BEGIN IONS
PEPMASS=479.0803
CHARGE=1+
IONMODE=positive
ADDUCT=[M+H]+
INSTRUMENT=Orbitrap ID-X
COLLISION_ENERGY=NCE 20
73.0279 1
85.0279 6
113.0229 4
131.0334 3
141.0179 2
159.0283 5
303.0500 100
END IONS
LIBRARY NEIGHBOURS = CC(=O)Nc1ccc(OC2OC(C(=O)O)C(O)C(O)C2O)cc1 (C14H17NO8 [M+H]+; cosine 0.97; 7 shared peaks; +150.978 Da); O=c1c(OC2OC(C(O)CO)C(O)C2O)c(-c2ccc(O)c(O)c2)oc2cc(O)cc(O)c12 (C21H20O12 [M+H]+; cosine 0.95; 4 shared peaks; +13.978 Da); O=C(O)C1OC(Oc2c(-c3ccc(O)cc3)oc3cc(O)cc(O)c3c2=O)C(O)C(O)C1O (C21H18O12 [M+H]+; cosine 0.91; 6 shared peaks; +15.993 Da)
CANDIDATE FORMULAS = C24H8F2N8O2 (-1.7 ppm), C13H19F5O13 (-3.3 ppm), C21H18O13 (-3.6 ppm), C14H18Cl2FN10O2P (+3.6 ppm); 250 CHNOPSFCl formulas within 5 ppm
FORMULA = C21H18O13
NP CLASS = Shikimates and Phenylpropanoids / Flavonoids
SMILES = O=C(O)C1OC(Oc2c(-c3ccc(O)c(O)c3)oc3cc(O)cc(O)c3c2=O)C(O)C(O)C1O
NAME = quercetin 3-O-glucuronide
REPORTED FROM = Vitis vinifera, Betula pendula, Reynoutria japonica and others
